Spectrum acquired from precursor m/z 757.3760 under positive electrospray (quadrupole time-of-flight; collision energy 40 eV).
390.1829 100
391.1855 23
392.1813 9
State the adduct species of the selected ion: [2M+Na]+
State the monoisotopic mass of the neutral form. 367.1930
State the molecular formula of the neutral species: C18H29N3O3S
DBE: 6
